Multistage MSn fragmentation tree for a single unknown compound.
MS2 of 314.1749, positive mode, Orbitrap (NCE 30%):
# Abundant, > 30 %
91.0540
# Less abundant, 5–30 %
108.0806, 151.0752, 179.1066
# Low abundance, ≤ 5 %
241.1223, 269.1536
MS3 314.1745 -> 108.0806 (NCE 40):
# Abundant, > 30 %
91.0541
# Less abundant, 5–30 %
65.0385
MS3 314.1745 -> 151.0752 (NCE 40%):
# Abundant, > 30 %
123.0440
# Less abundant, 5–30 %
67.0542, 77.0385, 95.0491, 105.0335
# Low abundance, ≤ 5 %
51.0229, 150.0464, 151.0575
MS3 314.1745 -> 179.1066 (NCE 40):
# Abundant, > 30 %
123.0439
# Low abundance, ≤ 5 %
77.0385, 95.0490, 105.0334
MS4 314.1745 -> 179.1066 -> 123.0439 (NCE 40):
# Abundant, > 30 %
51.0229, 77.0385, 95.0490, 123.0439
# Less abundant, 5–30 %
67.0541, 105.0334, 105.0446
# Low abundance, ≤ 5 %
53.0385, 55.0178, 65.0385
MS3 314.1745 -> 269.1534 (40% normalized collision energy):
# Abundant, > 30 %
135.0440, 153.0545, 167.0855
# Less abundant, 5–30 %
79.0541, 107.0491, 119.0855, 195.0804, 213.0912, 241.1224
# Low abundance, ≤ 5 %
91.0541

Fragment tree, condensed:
C19H24NO3+ -(C12H14O3)-> C7H10N+
C19H24NO3+ -(C10H13NO)-> C9H11O2+
C19H24NO3+ -(C8H9NO)-> C11H15O2+ -(C4H8)-> C7H7O2+
C19H24NO3+ -(CH3NO)-> C18H21O2+
Adduct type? [M+H]+
State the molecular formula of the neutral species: C19H23NO3
Tentative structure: CCOc1ccc(CC(=O)NCc2ccccc2)cc1OCC
